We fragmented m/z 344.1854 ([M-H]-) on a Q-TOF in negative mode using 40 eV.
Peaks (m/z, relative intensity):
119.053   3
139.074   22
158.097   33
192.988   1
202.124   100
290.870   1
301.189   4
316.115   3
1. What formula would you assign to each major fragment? 202.124 C13H16NO-; 158.097 C11H12N-
2. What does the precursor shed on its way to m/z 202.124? C7H10O3
3. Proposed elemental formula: C20H27NO4
4. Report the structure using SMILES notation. CC1CCC(CCC(=O)N2CCC(C(=O)O)(c3ccccc3)CC2)O1
5. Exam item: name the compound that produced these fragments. 1-[3-(5-methyloxolan-2-yl)propanoyl]-4-phenylpiperidine-4-carboxylic acid
